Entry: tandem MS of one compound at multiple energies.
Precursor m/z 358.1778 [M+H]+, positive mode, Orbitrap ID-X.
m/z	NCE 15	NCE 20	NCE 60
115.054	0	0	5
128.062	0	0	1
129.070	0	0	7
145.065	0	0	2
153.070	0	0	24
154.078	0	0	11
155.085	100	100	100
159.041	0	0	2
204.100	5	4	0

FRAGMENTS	155.085 C12H11+; 154.078 C12H10+; 153.070 C12H9+
FORMULA	C22H22F3N
CLASS	Benzenoids / Naphthalenes
SMILES	CC(NCCCc1cccc(C(F)(F)F)c1)c1cccc2ccccc12
NAME	Cinacalcet
